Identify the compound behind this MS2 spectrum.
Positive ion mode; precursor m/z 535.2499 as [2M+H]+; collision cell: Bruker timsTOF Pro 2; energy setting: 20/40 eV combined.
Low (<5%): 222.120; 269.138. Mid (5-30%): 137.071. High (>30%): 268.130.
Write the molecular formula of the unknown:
C12H17N3O4
Which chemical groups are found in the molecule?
carboxylic acid, amide, morpholine, pyrazole
Deduced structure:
Cc1nn(C)c(C)c1C(=O)N1CCOC(C(=O)O)C1
